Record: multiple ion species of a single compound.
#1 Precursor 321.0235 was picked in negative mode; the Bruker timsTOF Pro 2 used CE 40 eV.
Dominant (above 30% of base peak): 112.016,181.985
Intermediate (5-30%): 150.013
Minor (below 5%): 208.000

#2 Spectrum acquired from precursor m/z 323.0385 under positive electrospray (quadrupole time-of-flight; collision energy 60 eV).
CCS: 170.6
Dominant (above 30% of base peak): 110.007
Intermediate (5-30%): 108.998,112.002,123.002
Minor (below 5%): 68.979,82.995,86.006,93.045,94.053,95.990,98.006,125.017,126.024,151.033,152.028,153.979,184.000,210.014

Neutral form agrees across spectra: 322.0308 from 321.0235 as [M-H]-, 322.0312 from 323.0385 as [M+H]+.
Formula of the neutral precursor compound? C11H10N6O2S2. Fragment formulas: from the [M-H]- precursor, 208.000 C8H6N3S2-, 181.985 C6H4N3S2-, 150.013 C6H4N3S-, 112.016 C3H2N3O2-. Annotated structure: O=[N+]([O-])c1cnn(CCSc2nnc(-c3cccs3)[nH]2)c1. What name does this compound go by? 3-{[2-(4-nitro-1H-pyrazol-1-yl)ethyl]sulfanyl}-5-(thiophen-2-yl)-4H-1,2,4-triazole.
